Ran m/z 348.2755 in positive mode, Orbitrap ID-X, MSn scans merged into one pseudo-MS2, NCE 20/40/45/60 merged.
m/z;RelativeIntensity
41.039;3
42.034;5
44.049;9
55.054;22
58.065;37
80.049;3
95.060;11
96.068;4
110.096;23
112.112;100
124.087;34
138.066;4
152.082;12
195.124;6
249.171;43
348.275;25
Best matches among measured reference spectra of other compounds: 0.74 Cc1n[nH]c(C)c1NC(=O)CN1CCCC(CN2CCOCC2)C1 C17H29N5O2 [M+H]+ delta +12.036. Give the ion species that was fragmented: [M+H]+. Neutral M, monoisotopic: 347.2685. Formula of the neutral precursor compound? C19H33N5O. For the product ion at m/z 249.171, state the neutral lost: C6H13N. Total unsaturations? 6. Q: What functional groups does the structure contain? amide; tertiary amine; piperidine; pyrazole. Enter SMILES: C1CCCCN(CC2CCCN(CC(=O)Nc3cc(C)nn3C)C2)C1. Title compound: 2-{3-[(azepan-1-yl)methyl]piperidin-1-yl}-N-(1,3-dimethyl-1H-pyrazol-5-yl)acetamide.
